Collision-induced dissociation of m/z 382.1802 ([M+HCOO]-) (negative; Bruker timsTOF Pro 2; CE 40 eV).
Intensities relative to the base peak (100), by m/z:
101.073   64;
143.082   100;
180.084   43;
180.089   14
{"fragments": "180.084 C10H14NS-; 143.082 C6H11N2O2-; 101.073 C4H9N2O-", "formula": "C17H27N3O2S", "name": "N-[2-(4-cyclohexyl-1,3-thiazol-2-yl)ethyl]-2-acetamido-2-methylpropanamide", "smiles": "O=C(C)NC(C)(C)C(=O)NCCc1nc(C2CCCCC2)cs1"}
